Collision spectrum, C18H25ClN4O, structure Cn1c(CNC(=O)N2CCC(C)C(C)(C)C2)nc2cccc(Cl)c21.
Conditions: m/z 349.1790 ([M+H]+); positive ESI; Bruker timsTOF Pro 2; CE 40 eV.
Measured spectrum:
<mzs>98.0972 128.1441 154.1234 179.0377 222.0435</mzs>
<intensities>0.04 0.17 0.02 1.00 0.63</intensities>
<assignment>"C6H12N+" "C8H18N+" "C9H16NO+" "C9H8ClN2+" "C10H9ClN3O+"</assignment>
CCS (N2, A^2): 187.6
